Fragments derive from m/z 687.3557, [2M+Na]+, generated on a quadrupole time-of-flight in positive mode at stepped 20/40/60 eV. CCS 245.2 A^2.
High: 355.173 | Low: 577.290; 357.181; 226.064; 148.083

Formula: C15H23F3N4O
Smiles: CN(CCn1cccn1)C(=O)NC1CCCCC1CC(F)(F)F
